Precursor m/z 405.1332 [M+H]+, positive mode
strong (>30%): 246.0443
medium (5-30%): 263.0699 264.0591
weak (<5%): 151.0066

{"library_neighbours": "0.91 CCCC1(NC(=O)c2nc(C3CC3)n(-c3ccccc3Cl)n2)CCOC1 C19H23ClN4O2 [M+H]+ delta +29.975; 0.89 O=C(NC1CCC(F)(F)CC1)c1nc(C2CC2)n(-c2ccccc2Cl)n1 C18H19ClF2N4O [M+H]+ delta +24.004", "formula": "C19H21ClN4O4", "groups": "carboxylic acid; amide; benzene ring; aryl chloride", "smiles": "O=C(O)CC1(NC(=O)c2nc(C3CC3)n(-c3ccccc3Cl)n2)CCOCC1", "instrument": "Bruker timsTOF Pro 2", "collision_energy": "40 eV", "ccs": "198.6"}
